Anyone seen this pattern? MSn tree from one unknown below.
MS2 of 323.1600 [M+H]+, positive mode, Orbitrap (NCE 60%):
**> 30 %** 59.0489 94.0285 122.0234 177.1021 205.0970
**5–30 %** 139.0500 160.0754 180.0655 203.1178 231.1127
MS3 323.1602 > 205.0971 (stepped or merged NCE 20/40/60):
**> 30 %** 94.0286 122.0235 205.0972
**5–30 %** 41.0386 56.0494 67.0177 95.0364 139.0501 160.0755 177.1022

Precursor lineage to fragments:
C16H23N2O5+ -(C5H10O3)-> C11H13N2O2+
Question: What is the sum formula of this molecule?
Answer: C16H22N2O5
Question: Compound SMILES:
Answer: O(CCOC)c1cc(C(=O)NC2(C(=O)OC)CCCC2)ccn1
